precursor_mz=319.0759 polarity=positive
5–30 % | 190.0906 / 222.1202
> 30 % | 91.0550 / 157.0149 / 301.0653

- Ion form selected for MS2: [M+H]+
- Formula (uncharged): C15H14N2O4S
- Which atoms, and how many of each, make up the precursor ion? C15H15N2O4S+
- Which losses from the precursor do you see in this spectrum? H2O (water) to 301.0653
- Tentative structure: Cc1nc(CNC(=O)C2COc3ccccc32)sc1C(=O)O
- Instrument: Bruker timsTOF Pro 2
- CE: stepped 20/40/60 eV
- CCS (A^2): 167.9
